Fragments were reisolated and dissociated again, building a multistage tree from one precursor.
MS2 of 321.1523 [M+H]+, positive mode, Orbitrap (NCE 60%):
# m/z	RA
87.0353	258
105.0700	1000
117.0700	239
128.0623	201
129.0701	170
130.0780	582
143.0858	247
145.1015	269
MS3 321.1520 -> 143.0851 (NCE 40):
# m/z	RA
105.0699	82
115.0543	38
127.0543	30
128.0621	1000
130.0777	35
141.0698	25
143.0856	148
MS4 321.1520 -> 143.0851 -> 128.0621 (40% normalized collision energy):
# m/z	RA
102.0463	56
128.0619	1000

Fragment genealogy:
C16H19F2N4O+ -(C5H8F2N4O)-> C11H11+ -(CH3)-> C10H8+
Determine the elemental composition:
C16H18F2N4O
Top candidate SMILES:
Cc1ccccc1CC1CN(C(=O)Nc2cnn(C(F)F)c2)C1
